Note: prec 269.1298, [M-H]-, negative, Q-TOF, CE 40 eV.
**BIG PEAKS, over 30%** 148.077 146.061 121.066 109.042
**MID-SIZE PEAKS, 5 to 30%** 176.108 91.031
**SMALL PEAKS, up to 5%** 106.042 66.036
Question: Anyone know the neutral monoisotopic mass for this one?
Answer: 270.1368
Question: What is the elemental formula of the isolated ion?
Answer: C16H17N2O2-
Question: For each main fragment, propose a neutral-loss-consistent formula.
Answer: 176.108 C11H14NO-, 148.077 C9H10NO-, 146.061 C9H8NO-, 121.066 C8H9O-, 109.042 C5H5N2O-
Question: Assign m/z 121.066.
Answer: C8H9O-
Question: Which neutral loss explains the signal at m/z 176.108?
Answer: C5H3NO
Question: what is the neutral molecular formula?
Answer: C16H18N2O2
Question: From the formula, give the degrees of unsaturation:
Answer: 9
Question: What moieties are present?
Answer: amide, benzene ring
Question: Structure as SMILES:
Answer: Cc1cc(C)c2c(c1)C(NC(=O)c1ccc[nH]1)CCO2
